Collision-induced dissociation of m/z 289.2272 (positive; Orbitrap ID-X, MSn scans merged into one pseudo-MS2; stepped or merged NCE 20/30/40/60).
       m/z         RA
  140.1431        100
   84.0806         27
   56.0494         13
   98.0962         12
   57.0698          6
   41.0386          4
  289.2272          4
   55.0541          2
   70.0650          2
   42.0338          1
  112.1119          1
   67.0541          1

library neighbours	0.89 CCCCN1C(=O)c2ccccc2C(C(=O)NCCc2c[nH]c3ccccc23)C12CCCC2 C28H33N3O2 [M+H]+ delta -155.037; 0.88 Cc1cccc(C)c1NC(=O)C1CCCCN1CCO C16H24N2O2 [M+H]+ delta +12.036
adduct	[M+H]+
neutral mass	288.2202
formula	C18H28N2O
diagnostic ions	84.0806 = tetrahydropyridinium (piperidine type), 57.0698 = butyl cation
smiles	CCCCN1CCCCC1C(=O)Nc1c(C)cccc1C
name	Levobupivacaine
